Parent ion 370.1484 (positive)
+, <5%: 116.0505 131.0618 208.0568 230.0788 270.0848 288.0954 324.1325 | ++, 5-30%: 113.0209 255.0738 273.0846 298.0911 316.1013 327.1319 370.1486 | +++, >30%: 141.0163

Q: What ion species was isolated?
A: [M+H]+
Q: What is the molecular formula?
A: C19H17F2N5O
Q: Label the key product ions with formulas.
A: 316.1013 C15H12F2N5O+; 298.0911 C15H10F2N5+; 141.0163 C7H3F2O+; 113.0209 C6H3F2+
Q: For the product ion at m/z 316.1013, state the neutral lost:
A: C4H6
Q: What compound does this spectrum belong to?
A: 2,5-difluoro-N-(2-methyl-6-{1-[(1R,2R)-2-methylcyclopropyl]-1H-1,2,3,4-tetrazol-5-yl}phenyl)benzamide
Q: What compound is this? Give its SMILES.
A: Cc1cccc(-c2nnnn2C2CC2C)c1NC(=O)c1cc(F)ccc1F
Q: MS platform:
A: Bruker timsTOF Pro 2
Q: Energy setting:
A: 20/40/60 eV combined
Q: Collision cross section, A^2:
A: 182.8
